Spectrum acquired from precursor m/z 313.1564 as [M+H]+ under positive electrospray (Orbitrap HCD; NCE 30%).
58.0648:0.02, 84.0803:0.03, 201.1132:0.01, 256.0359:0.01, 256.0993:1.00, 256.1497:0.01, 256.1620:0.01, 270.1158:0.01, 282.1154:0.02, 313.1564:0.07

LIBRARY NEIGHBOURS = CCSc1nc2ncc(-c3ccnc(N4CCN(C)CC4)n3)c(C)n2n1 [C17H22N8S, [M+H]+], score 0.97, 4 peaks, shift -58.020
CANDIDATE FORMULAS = C8H21FN8O2S (-0.3 ppm), C17H25ClO3 (-0.3 ppm), C16H17FN6 (-2.4 ppm); 18 CHNOPSFCl formulas within 5 ppm
FORMULA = C16H17FN6
SMILES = CN1CCN(c2nc(N)c(C#N)c(-c3ccc(F)cc3)n2)CC1
